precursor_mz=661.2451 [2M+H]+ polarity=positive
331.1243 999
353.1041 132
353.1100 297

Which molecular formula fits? C18H16F2N2O2
Assign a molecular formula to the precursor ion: C36H33F4N4O4+
MS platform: Bruker timsTOF Pro 2
Collision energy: 20 eV
Collision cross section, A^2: 247.8
